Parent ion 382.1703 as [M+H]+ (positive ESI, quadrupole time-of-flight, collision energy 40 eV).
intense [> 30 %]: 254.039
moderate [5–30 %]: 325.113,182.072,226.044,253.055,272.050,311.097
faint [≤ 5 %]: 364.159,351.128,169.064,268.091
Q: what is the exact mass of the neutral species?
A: 381.1623
Q: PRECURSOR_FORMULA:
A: C20H24N5OS+
Q: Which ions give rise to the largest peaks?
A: 325.113 C17H17N4OS+, 254.039 C13H8N3OS+, 226.044 C12H8N3S+
Q: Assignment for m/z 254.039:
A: C13H8N3OS+
Q: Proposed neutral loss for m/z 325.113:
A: C3H7N
Q: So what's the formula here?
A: C20H23N5OS
Q: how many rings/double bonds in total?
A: 12
Q: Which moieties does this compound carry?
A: amide; tertiary amine; benzene ring; piperazine; pyrazole; thiazole
Q: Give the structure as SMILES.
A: c1c(-c2nc(C(=O)N3CC(C)N(C)CC3C)cs2)cnn1-c1ccccc1
